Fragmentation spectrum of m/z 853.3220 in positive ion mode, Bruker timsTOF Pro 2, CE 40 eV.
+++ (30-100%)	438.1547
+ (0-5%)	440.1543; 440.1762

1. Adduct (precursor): [2M+Na]+
2. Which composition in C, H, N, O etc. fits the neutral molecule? C23H21N5O3
3. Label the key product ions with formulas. 438.1547 C23H21N5NaO3+
